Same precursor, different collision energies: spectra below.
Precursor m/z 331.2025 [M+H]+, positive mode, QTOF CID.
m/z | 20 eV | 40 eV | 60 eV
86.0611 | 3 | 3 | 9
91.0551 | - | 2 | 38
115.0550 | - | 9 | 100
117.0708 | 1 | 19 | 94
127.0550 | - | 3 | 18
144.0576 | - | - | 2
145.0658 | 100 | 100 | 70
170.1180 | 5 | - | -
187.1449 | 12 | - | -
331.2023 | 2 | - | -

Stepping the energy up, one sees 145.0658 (C10H9O+) lose its lead to 115.0550 (C9H7+).
{"fragments": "187.1449 C9H19N2O2+; 145.0658 C10H9O+; 127.0550 C10H7+; 117.0708 C9H9+; 115.0550 C9H7+; 91.0551 C7H7+", "formula": "C19H26N2O3", "smiles": "CC(NC(=O)CCCNC(=O)C(C)(C)C)c1cc2ccccc2o1", "name": "N-[1-(1-benzofuran-2-yl)ethyl]-4-(2,2-dimethylpropanamido)butanamide"}
